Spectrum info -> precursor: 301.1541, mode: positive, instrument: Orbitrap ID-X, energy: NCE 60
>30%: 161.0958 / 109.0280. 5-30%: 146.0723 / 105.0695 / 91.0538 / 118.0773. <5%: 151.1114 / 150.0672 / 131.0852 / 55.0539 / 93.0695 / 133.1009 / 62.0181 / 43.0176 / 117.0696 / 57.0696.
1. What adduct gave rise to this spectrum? [M+H]+
2. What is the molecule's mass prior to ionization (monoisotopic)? 300.1474
3. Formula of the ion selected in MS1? C17H21N2O3+
4. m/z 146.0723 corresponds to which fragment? C10H10O+
5. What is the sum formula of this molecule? C17H20N2O3
6. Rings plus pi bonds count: 9
7. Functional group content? amide; benzene ring; furan
8. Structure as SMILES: C(=O)(NNC(=O)c1ccc(C(C)(C)C)cc1)c1ccoc1C
